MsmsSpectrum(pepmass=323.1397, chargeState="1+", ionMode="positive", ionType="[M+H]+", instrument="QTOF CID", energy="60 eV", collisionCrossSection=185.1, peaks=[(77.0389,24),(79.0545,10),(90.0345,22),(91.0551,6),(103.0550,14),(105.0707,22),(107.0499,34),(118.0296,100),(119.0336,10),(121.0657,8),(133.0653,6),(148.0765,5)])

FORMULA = C19H18N2O3
SMILES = c1cc2c(C(=O)NC3CC3c3ccc(OCC)cc3)nccc2o1
